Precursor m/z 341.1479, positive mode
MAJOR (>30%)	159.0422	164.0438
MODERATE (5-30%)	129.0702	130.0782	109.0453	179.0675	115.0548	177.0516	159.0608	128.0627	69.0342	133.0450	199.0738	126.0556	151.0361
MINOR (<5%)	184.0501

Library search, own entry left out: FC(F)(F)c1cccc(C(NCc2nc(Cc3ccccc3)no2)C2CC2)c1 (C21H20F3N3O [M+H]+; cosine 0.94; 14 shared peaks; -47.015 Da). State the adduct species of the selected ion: [M+H]+. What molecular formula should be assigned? C17H19F3N2O2. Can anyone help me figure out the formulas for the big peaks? 159.0422 C8H6F3+, 130.0782 C10H10+, 129.0702 C10H9+. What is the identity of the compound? N'1-methyl-N1-[(1r,3r)-3-[4-(trifluoromethyl)phenyl]cyclobutyl]cyclopropane-1,1-dicarboxamide. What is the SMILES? C1(c2ccc(C(F)(F)F)cc2)CC(NC(=O)C2(C(=O)NC)CC2)C1. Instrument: Bruker timsTOF Pro 2. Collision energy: 60 eV. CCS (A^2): 189.3.
